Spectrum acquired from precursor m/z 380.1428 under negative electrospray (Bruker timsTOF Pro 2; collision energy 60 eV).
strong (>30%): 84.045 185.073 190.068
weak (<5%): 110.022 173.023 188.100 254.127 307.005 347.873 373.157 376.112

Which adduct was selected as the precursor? [M-H]-
Q: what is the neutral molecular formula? C21H20FN3O3
MS2 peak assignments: 190.068 C11H9FNO-; 84.045 C4H6NO-
Assigned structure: c1(C(C(=O)O)N2CCC(c3nc(-c4ccccc4)no3)CC2)ccc(F)cc1
